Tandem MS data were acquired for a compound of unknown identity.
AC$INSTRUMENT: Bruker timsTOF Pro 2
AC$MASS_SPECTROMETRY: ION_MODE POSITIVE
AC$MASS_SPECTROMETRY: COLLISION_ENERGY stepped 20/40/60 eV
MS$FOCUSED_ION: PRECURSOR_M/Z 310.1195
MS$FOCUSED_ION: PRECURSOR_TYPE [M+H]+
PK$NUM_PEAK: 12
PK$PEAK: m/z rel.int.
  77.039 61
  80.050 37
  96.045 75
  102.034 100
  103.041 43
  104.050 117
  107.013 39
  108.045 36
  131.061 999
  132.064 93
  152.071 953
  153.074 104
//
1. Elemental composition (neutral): C17H15N3O3
2. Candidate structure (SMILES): N#Cc1cccc(NCC(=O)Nc2ccc3c(c2)OCCO3)c1
3. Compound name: 2-[(3-cyanophenyl)amino]-N-(2,3-dihydro-1,4-benzodioxin-6-yl)acetamide
